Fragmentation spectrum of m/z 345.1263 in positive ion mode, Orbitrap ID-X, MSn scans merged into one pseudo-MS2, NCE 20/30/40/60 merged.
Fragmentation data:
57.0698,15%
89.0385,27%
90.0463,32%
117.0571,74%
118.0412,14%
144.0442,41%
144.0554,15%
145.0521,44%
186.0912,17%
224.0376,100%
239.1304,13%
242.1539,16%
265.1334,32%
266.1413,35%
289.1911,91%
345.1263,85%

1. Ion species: [M+H]+
2. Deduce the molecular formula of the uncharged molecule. C18H20N2O3S
3. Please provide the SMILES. CCc1ccc(NC(=O)c2ccc3c(c2)CCN3S(C)(=O)=O)cc1
4. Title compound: N-(4-ethylphenyl)-1-(methylsulfonyl)-5-indolinecarboxamide
